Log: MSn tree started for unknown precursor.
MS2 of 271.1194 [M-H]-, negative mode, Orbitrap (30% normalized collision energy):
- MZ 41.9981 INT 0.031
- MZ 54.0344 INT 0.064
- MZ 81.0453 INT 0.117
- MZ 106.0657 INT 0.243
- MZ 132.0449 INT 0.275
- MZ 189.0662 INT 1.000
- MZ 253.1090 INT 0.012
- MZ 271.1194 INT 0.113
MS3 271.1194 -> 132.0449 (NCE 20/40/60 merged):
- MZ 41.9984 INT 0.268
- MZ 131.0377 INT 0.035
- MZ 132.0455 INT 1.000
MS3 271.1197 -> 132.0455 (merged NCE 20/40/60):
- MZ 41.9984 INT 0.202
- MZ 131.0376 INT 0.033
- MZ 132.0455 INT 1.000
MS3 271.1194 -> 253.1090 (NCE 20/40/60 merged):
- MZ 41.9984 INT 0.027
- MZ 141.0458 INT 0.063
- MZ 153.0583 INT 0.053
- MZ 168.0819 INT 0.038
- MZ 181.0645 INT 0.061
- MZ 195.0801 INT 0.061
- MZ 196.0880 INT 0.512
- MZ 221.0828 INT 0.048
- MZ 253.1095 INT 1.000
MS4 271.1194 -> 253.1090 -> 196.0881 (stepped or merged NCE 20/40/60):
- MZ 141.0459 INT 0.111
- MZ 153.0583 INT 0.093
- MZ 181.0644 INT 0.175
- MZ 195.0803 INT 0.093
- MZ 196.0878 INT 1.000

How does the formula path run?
C14H15N4O2- -(C6H9N3O)-> C8H6NO-
C14H15N4O2- -(C6H9N3O)-> C8H6NO-
C14H15N4O2- -(H2O)-> C14H13N4O- -(C2H3NO)-> C12H10N3-
Formula: C14H16N4O2
Smiles: CNC(=O)c1ccc(C)c(NC(=O)c2ccnn2C)c1
